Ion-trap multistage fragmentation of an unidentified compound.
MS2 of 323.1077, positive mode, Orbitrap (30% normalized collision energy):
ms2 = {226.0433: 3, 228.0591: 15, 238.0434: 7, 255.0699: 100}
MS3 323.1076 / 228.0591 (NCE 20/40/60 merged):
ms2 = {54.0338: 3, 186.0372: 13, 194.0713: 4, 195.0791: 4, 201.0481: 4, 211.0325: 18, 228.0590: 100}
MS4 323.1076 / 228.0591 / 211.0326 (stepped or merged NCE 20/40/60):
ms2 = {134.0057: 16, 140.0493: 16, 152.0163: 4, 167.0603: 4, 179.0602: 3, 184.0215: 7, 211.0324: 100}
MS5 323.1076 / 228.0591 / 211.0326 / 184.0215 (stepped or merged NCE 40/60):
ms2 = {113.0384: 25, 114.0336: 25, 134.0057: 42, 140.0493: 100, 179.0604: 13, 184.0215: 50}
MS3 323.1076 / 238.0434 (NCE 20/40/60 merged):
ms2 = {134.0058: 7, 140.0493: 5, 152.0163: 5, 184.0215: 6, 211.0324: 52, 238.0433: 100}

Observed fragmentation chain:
C16H15N6S+, minus C3H7N3 gives C13H8N3S+
1. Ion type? [M+H]+
2. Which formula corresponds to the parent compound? C16H14N6S
3. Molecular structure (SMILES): c1cnc2ncnc(NCC(c3ccsc3)n3cccn3)c2c1
